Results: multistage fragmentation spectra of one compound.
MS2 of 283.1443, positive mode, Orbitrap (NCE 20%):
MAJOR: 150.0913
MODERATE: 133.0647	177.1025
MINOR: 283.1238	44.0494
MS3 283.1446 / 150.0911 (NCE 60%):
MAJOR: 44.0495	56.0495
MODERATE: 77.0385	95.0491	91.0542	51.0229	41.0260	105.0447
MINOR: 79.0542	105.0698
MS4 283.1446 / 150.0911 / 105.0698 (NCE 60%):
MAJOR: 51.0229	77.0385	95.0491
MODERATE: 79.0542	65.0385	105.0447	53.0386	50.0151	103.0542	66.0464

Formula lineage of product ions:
C17H19N2O2+, minus C8H7NO gives C9H12NO+, minus CH3NO gives C8H9+
1. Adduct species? [M+H]+
2. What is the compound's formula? C17H18N2O2
3. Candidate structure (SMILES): c1ccccc1CNC(=O)N1CCOc2ccccc2C1
